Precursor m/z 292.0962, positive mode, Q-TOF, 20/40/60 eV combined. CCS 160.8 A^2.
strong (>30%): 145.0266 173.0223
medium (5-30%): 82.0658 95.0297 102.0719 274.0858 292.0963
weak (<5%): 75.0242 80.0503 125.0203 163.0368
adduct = [M+H]+
formula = C13H13F4NO2
name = [(2S,4S)-4-fluoro-1-[3-(trifluoromethyl)benzoyl]pyrrolidin-2-yl]methanol
smiles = O=C(c1cccc(C(F)(F)F)c1)N1CC(F)CC1CO
